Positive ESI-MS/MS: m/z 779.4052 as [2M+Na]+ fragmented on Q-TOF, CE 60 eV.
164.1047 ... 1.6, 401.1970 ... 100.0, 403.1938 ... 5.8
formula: C21H31ClN2O2
smiles: CC(C)(C)CC(NC(=O)N1CCC(O)(C2CC2)CC1)c1ccc(Cl)cc1
